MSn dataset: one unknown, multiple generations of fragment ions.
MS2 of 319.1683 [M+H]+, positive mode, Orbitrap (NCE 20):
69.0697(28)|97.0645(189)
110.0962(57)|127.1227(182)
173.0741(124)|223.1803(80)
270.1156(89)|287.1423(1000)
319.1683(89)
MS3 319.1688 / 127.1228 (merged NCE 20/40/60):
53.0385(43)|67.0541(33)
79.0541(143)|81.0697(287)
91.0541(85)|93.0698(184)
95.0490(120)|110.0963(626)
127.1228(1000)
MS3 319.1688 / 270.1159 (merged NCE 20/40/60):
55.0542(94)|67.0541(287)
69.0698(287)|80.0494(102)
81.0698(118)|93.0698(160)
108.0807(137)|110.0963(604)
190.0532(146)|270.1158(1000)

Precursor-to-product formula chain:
C14H27N2O4S+, minus C7H12O4S gives C7H15N2+
C14H27N2O4S+, minus CH7NO gives C13H20NO3S+
What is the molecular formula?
C14H26N2O4S
Report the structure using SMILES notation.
COC1(CS(=O)(=O)N2CC3CCCC3(N)C2)CCOCC1
